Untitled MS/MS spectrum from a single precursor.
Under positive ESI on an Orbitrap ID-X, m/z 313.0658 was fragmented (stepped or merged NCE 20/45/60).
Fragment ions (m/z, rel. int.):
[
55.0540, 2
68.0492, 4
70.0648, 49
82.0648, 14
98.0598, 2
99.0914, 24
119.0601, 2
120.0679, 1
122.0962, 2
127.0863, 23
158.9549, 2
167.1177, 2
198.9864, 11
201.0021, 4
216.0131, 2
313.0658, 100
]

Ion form [M+H]+; neutral M computed as 313.0658 - 1.0073 = 312.0585.
The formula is C12H17BrN4O (-0.2 ppm, RDBE 6).
Product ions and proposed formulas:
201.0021 C7H10BrN2+, loss of C5H8N2O
198.9864 C7H8BrN2+, loss of C5H10N2O
127.0863 C6H11N2O+, loss of C6H7BrN2
99.0914 C5H11N2+, loss of C7H7BrN2O
82.0648 C5H8N+, loss of C7H10BrN3O
70.0648 C4H8N+, loss of C8H10BrN3O
68.0492 C4H6N+, loss of C8H12BrN3O
Parts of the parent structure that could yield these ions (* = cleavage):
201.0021 *CC(C*)Cn1cc(Br)cn1
198.9864 *CC(C*)Cn1cc(Br)cn1
70.0648 *CC1CN(*)C1
68.0492 *CC1CN(*)C1
Answer: C12H17BrN4O, O=C1NCCCC1N1CC(Cn2cc(Br)cn2)C1
